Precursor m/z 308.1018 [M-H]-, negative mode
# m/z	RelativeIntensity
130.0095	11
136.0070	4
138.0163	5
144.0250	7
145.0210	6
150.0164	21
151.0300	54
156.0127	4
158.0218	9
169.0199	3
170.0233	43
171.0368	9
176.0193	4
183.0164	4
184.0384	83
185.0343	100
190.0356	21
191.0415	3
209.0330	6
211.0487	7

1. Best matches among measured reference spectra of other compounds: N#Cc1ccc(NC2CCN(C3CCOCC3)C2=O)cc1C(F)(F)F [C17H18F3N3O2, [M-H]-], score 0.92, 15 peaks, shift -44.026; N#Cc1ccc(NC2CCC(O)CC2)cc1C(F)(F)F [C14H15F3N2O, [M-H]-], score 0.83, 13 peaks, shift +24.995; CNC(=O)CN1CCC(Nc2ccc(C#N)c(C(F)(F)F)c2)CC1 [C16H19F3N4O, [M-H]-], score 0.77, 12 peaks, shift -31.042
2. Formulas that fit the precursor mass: C7H16ClF4N7 (-0.3 ppm), C15H14F3N3O (+0.6 ppm), C9H19N5O5S (-5.2 ppm), C9H16F5N3O3 (-6.8 ppm), C11H20ClF4NO2 (-9.0 ppm); 41 CHNOPSFCl formulas within 10 ppm
3. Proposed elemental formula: C15H14F3N3O
4. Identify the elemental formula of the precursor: C15H13F3N3O-
5. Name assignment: 4-[(1-cyclopropyl-2-oxopyrrolidin-3-yl)amino]-2-(trifluoromethyl)benzonitrile
6. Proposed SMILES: N#Cc1ccc(NC2CCN(C3CC3)C2=O)cc1C(F)(F)F
7. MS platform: Bruker timsTOF Pro 2
8. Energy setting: 60 eV
9. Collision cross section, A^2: 170.2
